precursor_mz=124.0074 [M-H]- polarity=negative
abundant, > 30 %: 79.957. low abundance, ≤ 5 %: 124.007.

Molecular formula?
C2H7NO3S
Any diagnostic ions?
79.957 = SO3 radical anion
Molecule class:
Organic sulfonic acids and derivatives / Organosulfonic acids and derivatives
Present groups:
primary amine, sulfonic acid
Compound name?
taurine
Output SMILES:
NCCS(=O)(=O)O
Instrument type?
Orbitrap ID-X
Energy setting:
NCE 45
